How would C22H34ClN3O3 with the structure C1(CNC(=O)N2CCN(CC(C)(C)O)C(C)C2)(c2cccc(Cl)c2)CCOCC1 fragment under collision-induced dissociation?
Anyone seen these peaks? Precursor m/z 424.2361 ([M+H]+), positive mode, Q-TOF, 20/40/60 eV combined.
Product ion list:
Mz 173.1654 | h 100; Mz 424.2370 | h 64; Mz 155.1546 | h 52; Mz 98.0970 | h 10; Mz 84.0815 | h 7; Mz 199.1446 | h 7; Mz 181.1339 | h 7; Mz 127.0869 | h 6; Mz 125.0158 | h 6; Mz 140.1312 | h 4; Mz 335.1528 | h 4; Mz 100.1126 | h 4; Mz 163.0313 | h 3; Mz 99.0939 | h 3; Mz 406.2269 | h 2; Mz 112.1125 | h 2
CCS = 199.7
